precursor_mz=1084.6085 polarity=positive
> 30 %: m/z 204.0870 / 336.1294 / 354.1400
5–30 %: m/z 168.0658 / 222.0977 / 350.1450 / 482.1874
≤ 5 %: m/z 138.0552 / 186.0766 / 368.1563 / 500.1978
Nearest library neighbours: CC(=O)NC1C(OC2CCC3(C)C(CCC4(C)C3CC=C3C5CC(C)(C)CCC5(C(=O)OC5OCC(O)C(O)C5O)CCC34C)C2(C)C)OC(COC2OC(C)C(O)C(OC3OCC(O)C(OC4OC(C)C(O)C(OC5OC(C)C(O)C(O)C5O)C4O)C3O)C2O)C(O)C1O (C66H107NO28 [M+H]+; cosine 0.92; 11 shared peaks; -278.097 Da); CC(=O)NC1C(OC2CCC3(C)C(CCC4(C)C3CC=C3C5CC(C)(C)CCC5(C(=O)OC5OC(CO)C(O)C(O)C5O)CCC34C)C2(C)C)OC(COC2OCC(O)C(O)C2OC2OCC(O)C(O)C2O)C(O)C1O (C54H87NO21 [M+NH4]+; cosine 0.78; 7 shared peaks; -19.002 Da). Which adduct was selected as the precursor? [M+H]+. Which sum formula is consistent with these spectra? C55H89NO20. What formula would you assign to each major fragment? 482.1874 C19H32NO13+, 204.0870 C8H14NO5+. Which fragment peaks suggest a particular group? 204.0870 = HexNAc oxonium. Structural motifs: ester; amide; alcohol; glycoside. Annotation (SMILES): CC(=O)NC1C(OC2CCC3(C)C(CCC4(C)C3CC=C3C5CC(C)(C)CCC5(C(=O)OC5OCC(O)C(O)C5O)CCC34C)C2(C)C)OC(COC2OC(C)C(O)C(OC3OC(C)C(O)C(O)C3O)C2O)C(O)C1O. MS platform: Orbitrap ID-X. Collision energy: 15% (normalized).
